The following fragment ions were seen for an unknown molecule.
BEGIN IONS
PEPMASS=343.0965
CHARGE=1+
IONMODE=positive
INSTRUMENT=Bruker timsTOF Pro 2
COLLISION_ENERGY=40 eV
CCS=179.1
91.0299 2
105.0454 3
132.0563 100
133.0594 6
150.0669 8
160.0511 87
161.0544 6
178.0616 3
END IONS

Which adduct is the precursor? [M+H]+. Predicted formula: C17H15ClN4O2. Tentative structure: c1(C(=O)N2CC(C)Oc3c(Cl)cccc32)ccnc2c1ncn2C.
